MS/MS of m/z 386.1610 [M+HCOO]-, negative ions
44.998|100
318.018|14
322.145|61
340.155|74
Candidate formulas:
C20H23NO4 (+0.3 ppm), C12H25ClFN5O3 (-0.6 ppm), C15H24ClN5O2 (+2.8 ppm); 20 CHNOPSFCl formulas within 5 ppm
Formula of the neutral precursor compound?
C20H23NO4
2D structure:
COc1cc(OC)cc(C(=O)NCC2(O)CCc3ccccc3C2)c1
Which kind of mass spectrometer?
Orbitrap ID-X
Energy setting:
NCE 20%
